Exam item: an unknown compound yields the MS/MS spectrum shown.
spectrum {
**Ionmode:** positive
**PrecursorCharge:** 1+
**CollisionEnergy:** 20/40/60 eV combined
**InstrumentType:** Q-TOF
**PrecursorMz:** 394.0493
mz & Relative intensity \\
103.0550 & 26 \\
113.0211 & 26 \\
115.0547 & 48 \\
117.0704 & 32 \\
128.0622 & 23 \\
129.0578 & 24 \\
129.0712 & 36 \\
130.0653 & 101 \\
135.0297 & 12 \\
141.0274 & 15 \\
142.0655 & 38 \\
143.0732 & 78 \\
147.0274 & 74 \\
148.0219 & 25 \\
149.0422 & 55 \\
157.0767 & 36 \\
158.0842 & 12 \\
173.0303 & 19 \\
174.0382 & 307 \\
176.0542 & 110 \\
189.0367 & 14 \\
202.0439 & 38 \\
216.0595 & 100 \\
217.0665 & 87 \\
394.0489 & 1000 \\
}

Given [M+H]+, one obtains M = 394.0493 - 1.0073 = 393.0420 Da.
Accurate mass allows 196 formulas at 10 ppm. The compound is C17H13F2N3O2S2 (+0.8 ppm, 12 rings plus double bonds).
The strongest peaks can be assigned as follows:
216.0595 C11H10N3S+, loss of C6H4F2O2S
117.0704 C9H9+, loss of C8H5F2N3O2S2
115.0547 C9H7+, loss of C8H7F2N3O2S2
Fragment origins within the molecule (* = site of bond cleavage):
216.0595 *Nc1nnc(C2(c3ccccc3)CC2)s1
117.0704 *C1(c2ccccc2)CC1
115.0547 *C1(c2ccccc2)CC1
The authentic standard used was 3,4-difluoro-N-[5-(1-phenylcyclopropyl)-1,3,4-thiadiazol-2-yl]benzene-1-sulfonamide, C17H13F2N3O2S2, SMILES c1(F)cc(S(=O)(=O)Nc2nnc(C3(c4ccccc4)CC3)s2)ccc1F.
